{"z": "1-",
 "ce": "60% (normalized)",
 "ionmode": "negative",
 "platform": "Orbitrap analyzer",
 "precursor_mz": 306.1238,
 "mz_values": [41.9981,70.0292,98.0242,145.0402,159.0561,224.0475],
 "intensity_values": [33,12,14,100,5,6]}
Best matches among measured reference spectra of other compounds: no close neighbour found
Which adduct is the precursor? [M-H]-
Suggest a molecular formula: C18H17N3O2
Composition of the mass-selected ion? C18H16N3O2-
Which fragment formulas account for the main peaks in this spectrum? 159.0561 C9H7N2O-; 145.0402 C8H5N2O-; 41.9981 CNO-
Class-specific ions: 41.9981 = cyanate
Enter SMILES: Cc1ccc(C)c(NC(=O)Cn2cnc3ccccc3c2=O)c1
